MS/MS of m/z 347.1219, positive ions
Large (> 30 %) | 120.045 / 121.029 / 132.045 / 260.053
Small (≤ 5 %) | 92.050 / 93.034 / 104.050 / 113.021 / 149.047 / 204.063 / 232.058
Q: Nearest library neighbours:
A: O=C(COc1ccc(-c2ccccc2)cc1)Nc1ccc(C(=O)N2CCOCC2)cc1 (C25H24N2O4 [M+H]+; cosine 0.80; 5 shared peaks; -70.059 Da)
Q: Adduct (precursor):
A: [M+H]+
Q: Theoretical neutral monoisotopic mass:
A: 346.1140
Q: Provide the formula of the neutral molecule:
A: C15H17F3N2O4
Q: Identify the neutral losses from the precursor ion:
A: C4H9NO (morpholine) to 260.053
Q: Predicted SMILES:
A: O=C(COCC(F)(F)F)Nc1ccc(C(=O)N2CCOCC2)cc1
Q: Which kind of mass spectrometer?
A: Bruker timsTOF Pro 2
Q: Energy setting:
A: 40 eV
Q: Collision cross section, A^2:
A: 182.3
